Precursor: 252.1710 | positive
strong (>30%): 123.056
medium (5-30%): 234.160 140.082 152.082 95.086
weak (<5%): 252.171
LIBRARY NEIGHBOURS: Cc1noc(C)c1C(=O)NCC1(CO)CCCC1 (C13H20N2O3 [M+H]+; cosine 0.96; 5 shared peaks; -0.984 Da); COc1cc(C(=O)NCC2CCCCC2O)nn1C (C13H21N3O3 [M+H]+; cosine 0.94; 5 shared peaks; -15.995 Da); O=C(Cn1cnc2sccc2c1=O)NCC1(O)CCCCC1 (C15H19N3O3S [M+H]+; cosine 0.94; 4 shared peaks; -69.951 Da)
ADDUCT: [M+H]+
CANDIDATE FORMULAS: C13H21N3O2 (+1.4 ppm), C8H22ClN7 (+4.8 ppm), C12H26ClNO2 (-5.9 ppm); 5 CHNOPSFCl formulas within 10 ppm
FORMULA: C13H21N3O2
GROUPS: amide; alcohol; pyrazole
SMILES: Cc1cc(C(=O)NCC2CCCCC2O)nn1C
INSTRUMENT: Bruker timsTOF Pro 2
COLLISION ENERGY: 20/40/60 eV combined
CCS: 158.7
